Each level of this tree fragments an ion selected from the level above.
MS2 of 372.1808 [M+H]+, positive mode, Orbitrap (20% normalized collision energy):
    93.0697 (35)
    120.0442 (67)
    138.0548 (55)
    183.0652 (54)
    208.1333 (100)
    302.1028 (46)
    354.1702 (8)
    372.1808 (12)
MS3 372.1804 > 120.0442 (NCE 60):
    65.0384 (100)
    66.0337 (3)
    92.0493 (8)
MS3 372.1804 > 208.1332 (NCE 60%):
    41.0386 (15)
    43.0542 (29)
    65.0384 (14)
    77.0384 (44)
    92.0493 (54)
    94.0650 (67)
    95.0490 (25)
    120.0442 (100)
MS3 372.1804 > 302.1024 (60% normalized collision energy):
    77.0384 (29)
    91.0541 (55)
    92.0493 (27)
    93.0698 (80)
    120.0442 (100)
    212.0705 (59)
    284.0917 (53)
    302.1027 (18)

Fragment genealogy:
C21H26NO5+ -(C14H20O4)-> C7H6NO+
C21H26NO5+ -(C9H8O3)-> C12H18NO2+
C21H26NO5+ -(C5H10)-> C16H16NO5+
Formula	C21H25NO5
Smiles	CCCCCOC(=O)c1ccc(NC(=O)C2C3CC4OC(=O)C2C4C3)cc1
